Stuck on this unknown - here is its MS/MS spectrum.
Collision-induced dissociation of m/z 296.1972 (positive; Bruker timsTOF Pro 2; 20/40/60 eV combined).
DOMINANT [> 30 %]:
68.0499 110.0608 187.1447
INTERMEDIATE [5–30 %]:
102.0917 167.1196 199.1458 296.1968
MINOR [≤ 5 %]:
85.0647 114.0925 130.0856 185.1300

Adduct [M+H]+ -> M = 296.1972 - 1.0073 = 295.1899 Da
13 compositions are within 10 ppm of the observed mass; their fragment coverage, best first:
C15H25N3O3 +1.1 ppm, 99%
C8H25N9OS -1.2 ppm, 65%
C8H22FN9O2 +6.3 ppm, 65%
C9H26N7O2P +4.6 ppm, 62%
Top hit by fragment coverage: C15H25N3O3 [+1.1 ppm, RDBE 5]
Main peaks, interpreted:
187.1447 C9H19N2O2+, loss of C6H7NO
167.1196 C9H15N2O+, loss of C6H11NO2
110.0608 C6H8NO+, loss of C9H18N2O2
102.0917 C5H12NO+, loss of C10H14N2O2
68.0499 C4H6N+, loss of C11H20N2O3
Substructures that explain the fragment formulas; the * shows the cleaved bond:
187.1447 *N(C)C(C)C(=O)NCC1CCCO1
167.1196 *C(C)N(C)Cc1c(C)noc1C
110.0608 *Cc1c(C)noc1C
102.0917 *NCC1CCCO1
We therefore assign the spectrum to Cc1noc(C)c1CN(C)C(C)C(=O)NCC1CCCO1, a compound of formula C15H25N3O3.
